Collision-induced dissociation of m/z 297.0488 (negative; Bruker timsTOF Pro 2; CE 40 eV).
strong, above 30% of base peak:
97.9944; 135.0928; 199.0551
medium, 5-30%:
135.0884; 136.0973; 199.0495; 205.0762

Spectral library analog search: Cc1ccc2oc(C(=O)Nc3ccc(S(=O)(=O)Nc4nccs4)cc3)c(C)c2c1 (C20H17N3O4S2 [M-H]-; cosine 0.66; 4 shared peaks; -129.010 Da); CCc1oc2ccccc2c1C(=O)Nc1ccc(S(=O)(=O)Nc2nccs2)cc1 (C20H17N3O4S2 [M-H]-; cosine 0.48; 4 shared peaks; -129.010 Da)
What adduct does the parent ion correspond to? [M-H]-
Q: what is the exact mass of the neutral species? 298.0558
Molecular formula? C11H14N4O2S2
Formula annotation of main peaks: 199.0551 C8H11N2O2S-; 135.0928 C8H11N2-; 97.9944 C3H2N2S-
Molecular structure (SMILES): CC1CCCc2nc(S(=O)(=O)Nc3nccs3)cn21
